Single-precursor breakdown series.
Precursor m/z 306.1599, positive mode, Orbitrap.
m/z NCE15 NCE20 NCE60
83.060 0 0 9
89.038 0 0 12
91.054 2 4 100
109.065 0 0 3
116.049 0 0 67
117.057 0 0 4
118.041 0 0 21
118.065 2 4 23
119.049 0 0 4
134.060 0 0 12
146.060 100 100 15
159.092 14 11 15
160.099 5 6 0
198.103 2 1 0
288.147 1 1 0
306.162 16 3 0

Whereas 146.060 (C9H8NO+) is the most intense fragment under gentle conditions, 91.054 (C7H7+) prevails under harsh ones.
{"adduct": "[M+H]+", "formula": "C19H19N3O", "smiles": "COc1ccccc1C(C#N)N1N=C(C)CC1c1ccccc1"}
